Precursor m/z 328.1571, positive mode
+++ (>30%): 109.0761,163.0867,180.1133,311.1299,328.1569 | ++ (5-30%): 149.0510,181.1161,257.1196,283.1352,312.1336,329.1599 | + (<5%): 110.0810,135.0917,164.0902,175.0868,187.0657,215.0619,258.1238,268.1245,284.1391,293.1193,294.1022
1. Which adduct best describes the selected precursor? [M+H]+
2. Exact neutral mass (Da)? 327.1495
3. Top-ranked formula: C17H18FN5O
4. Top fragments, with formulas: 311.1299 C17H16FN4O+; 283.1352 C16H16FN4+; 257.1196 C14H14FN4+; 180.1133 C9H14N3O+; 163.0867 C9H11N2O+; 149.0510 C8H6FN2+; 109.0761 C6H9N2+
5. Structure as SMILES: Cc1c(C2CN(c3ccc(F)cc3C#N)CC2C(N)=O)cnn1C
6. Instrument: Bruker timsTOF Pro 2
7. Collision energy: 20 eV
8. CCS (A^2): 253.6
